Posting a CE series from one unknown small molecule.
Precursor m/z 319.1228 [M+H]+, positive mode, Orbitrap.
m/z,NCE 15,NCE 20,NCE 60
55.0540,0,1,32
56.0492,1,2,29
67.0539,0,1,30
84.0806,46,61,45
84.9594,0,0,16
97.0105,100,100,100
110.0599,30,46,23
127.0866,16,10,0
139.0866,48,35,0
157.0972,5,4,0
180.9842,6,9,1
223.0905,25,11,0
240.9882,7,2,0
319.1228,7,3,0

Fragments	223.0905 C11H15N2OS+; 139.0866 C7H11N2O+; 127.0866 C6H11N2O+; 110.0599 C6H8NO+; 97.0105 C5H5S+; 84.0806 C5H10N+; 67.0539 C5H7+; 56.0492 C3H6N+
Formula	C15H18N4O2S
Smiles	O=C(NCc1cccs1)N1CCC(Oc2cnccn2)CC1
